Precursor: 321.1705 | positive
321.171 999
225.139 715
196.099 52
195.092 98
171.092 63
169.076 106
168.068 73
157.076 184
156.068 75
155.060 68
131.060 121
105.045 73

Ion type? [M+H]+
Candidate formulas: C19H20N4O (-1.5 ppm), C18H24O5 (+2.7 ppm), C12H17FN10 (+3.3 ppm); 14 CHNOPSFCl formulas within 5 ppm
Q: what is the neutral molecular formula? C19H20N4O
What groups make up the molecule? benzene ring, pyridine, piperidine
Resolved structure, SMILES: c1ccc2c(N3CCC(COc4cnccn4)CC3)ccnc2c1
Best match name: 4-{4-[(pyrazin-2-yloxy)methyl]piperidin-1-yl}quinoline
Instrument: Orbitrap ID-X, MSn scans merged into one pseudo-MS2
Energy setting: merged NCE 20/30/40/45/60
